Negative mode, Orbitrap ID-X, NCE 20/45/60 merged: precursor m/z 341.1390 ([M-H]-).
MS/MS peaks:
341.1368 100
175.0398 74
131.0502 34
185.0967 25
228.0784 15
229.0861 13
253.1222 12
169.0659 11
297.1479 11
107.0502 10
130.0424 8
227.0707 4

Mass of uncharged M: 342.1467
What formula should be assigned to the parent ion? C20H21O5-
Which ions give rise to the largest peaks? 229.0861 C14H13O3-, 228.0784 C14H12O3-, 185.0967 C13H13O-, 175.0398 C10H7O3-, 131.0502 C9H7O-
Can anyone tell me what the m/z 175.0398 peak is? C10H7O3-
The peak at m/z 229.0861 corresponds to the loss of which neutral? C6H8O2
What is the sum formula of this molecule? C20H22O5
Ring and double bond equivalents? 10
Predicted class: Hydroxycoumarins
Identify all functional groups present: lactone; phenol; benzene ring
Structure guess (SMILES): C=CC(C)(CC1CC(C)C(=O)O1)c1c(O)c2c(C)cccc2oc1=O
